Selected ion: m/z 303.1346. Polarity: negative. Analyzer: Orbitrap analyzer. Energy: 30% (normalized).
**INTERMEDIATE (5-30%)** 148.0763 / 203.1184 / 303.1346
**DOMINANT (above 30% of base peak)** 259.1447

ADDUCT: [M-H]-
CANDIDATE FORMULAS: C14H22F2N2OS (-0.7 ppm), C16H20N2O4 (-1.4 ppm), C16H26ClFS (-3.0 ppm), C7H19F3N8S (+4.4 ppm), C15H23F2O2P (+4.9 ppm); 16 CHNOPSFCl formulas within 5 ppm
FORMULA: C16H20N2O4
PRECURSOR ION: C16H19N2O4-
NEUTRAL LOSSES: CO2 (carbon dioxide) to 259.1447
SMILES: CCC(=O)Nc1cccc(C(=O)N2CCCC(C(=O)O)C2)c1
